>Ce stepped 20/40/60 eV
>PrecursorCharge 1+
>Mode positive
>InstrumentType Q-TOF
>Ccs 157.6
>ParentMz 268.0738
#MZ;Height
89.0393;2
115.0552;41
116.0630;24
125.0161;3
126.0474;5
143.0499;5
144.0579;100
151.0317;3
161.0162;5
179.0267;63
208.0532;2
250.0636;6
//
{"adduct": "[M+H]+", "formula": "C13H14ClNO3", "smiles": "O=C(O)CCNC(=O)C1CC1c1ccccc1Cl"}
